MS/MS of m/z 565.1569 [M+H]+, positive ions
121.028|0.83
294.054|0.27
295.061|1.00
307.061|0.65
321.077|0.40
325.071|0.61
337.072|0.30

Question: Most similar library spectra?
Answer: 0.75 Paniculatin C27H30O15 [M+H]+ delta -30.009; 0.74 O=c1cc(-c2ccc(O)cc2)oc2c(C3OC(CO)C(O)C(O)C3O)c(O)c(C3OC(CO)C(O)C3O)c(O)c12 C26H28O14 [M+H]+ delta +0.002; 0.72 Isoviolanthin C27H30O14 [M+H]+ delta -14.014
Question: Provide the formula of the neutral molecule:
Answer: C26H28O14
Question: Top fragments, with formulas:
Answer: 337.072 C19H13O6+; 325.071 C18H13O6+; 321.077 C19H13O5+; 307.061 C18H11O5+; 295.061 C17H11O5+; 294.054 C17H10O5+
Question: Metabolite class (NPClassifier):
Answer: Shikimates and Phenylpropanoids / Flavonoids / Flavones
Question: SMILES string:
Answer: O=c1cc(-c2ccc(O)cc2)oc2c(C3OC(CO)C(O)C(O)C3O)c(O)c(C3OCC(O)C(O)C3O)c(O)c12
Question: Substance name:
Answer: isoschaftoside
Question: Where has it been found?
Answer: Passiflora incarnata, Vicia faba and others
Question: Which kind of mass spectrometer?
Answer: Orbitrap ID-X
Question: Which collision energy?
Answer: NCE 15/20/60 merged
